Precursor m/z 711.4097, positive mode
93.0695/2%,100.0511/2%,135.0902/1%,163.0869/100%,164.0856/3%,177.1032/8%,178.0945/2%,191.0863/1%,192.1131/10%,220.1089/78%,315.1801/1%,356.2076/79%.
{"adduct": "[2M+H]+", "neutral_mass": "355.2008", "formula": "C19H25N5O2", "smiles": "Cc1nnc(C23CCCC2CN(C(=O)c2c4c(nn2C)CCCC4)C3)o1", "instrument": "Bruker timsTOF Pro 2", "collision_energy": "60 eV", "ccs": "270.6"}
